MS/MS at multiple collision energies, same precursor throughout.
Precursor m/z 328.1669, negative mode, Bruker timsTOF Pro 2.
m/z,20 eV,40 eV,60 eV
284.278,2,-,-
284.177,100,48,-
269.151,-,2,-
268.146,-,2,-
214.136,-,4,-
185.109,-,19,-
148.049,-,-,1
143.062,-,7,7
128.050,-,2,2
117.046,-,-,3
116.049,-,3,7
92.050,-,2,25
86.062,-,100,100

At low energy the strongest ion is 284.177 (C17H22N3O-), but at high energy 86.062 (C4H8NO-) outgrows it.
Which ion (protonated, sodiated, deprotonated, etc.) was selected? [M-H]-
Fragment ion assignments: 284.177 C17H22N3O-; 185.109 C12H13N2-; 92.050 C6H6N-; 86.062 C4H8NO-
Molecular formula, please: C18H23N3O3
Annotated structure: CC(C)c1nn(-c2ccccc2)cc1CNC(=O)C(C)(C)C(=O)O
